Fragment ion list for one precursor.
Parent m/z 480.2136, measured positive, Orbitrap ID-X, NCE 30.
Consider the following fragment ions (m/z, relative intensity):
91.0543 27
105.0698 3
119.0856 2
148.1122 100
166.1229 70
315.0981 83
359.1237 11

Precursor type [M+H]+; M(neutral) = 480.2136 - 1.0073 = 479.2063 Da.
formula_candidates=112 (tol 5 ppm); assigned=C26H29N3O6; error=+1.4 ppm; rdbe=14
Given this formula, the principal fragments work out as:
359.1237 C18H19N2O6+, loss of C8H11N
315.0981 C16H15N2O5+, loss of C10H15NO
166.1229 C10H16NO+, loss of C16H14N2O5
148.1122 C10H14N+, loss of C16H16N2O6
91.0543 C7H7+, loss of C19H23N3O6; benzyl/tropylium
Each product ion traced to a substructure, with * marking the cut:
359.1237 *CCOC(=O)C1=C(C)NC(C)=C(C(=O)OC)C1c1cccc([N+](=O)[O-])c1
315.0981 *C(=O)C1=C(C)NC(C)=C(C(=O)OC)C1c1cccc([N+](=O)[O-])c1
166.1229 *OCCN(C)Cc1ccccc1
148.1122 *CCN(C)Cc1ccccc1
Compound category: Pyridines and derivatives / Hydropyridines
Compound: Nicardipine. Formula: C26H29N3O6. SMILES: COC(=O)C1=C(C)NC(C)=C(C(=O)OCCN(C)Cc2ccccc2)C1c1cccc([N+](=O)[O-])c1.
